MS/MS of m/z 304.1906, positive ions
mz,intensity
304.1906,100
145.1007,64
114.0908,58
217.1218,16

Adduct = [M+H]+
Formula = C18H25NO3
Fragments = 217.1218 C14H17O2+, 145.1007 C11H13+, 114.0908 C6H12NO+
Rdbe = 7
Smiles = O=C(OCCN1CCOCC1)C1(c2ccccc2)CCCC1
Instrument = Orbitrap ID-X
Collision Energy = NCE 20
